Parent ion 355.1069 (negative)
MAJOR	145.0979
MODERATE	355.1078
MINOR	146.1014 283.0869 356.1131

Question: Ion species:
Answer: [M-H]-
Question: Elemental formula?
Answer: C16H21ClN2O5
Question: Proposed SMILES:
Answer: CN(C)CCN(CC(=O)O)C(=O)Cc1cc(Cl)c2c(c1)OCCO2
Question: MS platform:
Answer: Bruker timsTOF Pro 2
Question: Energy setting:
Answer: 20 eV
Question: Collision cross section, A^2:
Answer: 197.5
